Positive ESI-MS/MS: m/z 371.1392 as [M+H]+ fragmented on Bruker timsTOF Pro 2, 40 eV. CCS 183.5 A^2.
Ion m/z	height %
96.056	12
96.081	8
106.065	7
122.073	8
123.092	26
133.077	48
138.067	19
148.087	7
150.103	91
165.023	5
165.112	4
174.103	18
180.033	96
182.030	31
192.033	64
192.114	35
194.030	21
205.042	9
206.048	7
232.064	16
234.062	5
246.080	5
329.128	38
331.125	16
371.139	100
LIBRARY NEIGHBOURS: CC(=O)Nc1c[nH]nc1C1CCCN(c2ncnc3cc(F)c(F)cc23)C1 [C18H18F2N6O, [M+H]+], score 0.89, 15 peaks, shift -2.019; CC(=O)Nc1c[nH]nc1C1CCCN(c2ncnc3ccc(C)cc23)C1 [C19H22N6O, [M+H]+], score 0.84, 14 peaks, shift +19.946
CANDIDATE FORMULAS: C12H20F6N2O4 (-2.2 ppm), C13H27N2O6PS (-2.2 ppm), C18H19ClN6O (+2.8 ppm), C13H24FN2O7P (+3.8 ppm), C23H21ClF2 (+5.2 ppm); 104 CHNOPSFCl formulas within 10 ppm
FORMULA: C18H19ClN6O
SMILES: CC(=O)Nc1c[nH]nc1C1CCCN(c2ncnc3cc(Cl)ccc23)C1
